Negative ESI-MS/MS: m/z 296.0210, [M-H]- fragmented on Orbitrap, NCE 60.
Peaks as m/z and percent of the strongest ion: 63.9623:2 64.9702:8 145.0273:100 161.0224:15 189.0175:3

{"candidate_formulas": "C10H10F3NO4S (0.0 ppm), C13H7ClF3N3 (+0.7 ppm), C8H12F5NOS2 (+0.8 ppm), C7H9ClFN5O5 (+2.2 ppm), C15H7NO6 (+3.2 ppm); 30 CHNOPSFCl formulas within 5 ppm", "formula": "C10H10F3NO4S", "smiles": "CN(CC(=O)O)S(=O)(=O)c1ccc(C(F)(F)F)cc1"}
